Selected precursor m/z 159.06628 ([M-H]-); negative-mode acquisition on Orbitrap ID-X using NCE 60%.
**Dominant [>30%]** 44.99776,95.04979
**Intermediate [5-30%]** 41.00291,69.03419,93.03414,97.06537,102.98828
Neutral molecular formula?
C7H12O4
So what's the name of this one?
pimelic acid
Propose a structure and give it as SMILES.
C(CCCC(=O)O)CC(=O)O
Source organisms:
Caenorhabditis elegans
